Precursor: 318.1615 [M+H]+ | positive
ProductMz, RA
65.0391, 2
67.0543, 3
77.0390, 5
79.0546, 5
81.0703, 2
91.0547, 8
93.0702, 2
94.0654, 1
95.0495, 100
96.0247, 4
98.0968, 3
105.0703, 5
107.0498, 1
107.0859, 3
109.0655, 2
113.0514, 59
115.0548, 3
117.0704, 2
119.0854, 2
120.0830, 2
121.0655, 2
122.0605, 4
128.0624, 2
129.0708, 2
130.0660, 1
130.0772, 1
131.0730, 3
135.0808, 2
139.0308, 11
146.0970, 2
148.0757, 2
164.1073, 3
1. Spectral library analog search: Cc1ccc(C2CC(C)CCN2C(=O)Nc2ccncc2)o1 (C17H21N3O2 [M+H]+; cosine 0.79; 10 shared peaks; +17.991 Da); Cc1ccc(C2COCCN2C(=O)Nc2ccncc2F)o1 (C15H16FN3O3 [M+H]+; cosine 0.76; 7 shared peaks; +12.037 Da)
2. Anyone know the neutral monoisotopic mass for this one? 317.1540
3. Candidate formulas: C17H20FN3O2 (+0.8 ppm), C12H23F4N3S (-2.1 ppm), C10H25F2N5S2 (+7.2 ppm), C10H25FN3O5P (+8.3 ppm); 30 CHNOPSFCl formulas within 10 ppm
4. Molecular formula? C17H20FN3O2
5. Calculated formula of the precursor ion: C17H21FN3O2+
6. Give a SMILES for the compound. Cc1ccc(C2CC(C)CCN2C(=O)Nc2ccncc2F)o1
7. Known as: N-(3-fluoropyridin-4-yl)-4-methyl-2-(5-methylfuran-2-yl)piperidine-1-carboxamide
8. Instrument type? Bruker timsTOF Pro 2
9. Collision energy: 60 eV
10. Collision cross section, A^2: 177.9
